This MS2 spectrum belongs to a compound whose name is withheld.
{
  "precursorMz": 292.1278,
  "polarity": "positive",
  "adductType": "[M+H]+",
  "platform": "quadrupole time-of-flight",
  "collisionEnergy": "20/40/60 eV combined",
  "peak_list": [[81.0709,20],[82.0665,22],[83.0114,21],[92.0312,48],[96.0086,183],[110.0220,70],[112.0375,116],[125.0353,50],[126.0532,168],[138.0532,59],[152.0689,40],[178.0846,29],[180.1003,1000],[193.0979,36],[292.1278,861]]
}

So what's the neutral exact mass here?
291.1195
Write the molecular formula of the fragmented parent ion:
C12H17F3N3O2+
Fragment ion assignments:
180.1003 C8H13F3N+; 126.0532 C4H7F3N+; 112.0375 C3H5F3N+; 110.0220 C3H3F3N+; 96.0086 C4H2NO2+
Write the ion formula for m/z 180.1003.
C8H13F3N+
Determine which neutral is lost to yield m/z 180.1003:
C4H4N2O2
What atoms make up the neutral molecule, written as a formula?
C12H16F3N3O2
Count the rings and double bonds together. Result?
5
Which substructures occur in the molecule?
amide; tertiary amine; piperidine; trifluoromethyl
Suggested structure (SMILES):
O=C(NCC1CCN(CC(F)(F)F)CC1)c1ccon1
Name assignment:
N-{[1-(2,2,2-trifluoroethyl)piperidin-4-yl]methyl}-1,2-oxazole-3-carboxamide
